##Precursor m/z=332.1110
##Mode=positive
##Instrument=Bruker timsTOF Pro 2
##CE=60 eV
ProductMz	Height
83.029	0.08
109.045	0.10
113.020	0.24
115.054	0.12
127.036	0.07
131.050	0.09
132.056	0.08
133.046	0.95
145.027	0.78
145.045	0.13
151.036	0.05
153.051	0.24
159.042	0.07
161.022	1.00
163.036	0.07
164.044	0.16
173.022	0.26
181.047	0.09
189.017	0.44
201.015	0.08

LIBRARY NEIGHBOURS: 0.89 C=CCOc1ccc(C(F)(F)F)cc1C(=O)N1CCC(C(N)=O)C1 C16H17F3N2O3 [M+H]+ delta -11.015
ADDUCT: [M+H]+
FORMULA: C15H16F3NO4
SMILES: C=CCOc1ccc(C(F)(F)F)cc1C(=O)N(CC)CC(=O)O
NAME: 2-{N-ethyl-1-[2-(prop-2-en-1-yloxy)-5-(trifluoromethyl)phenyl]formamido}acetic acid
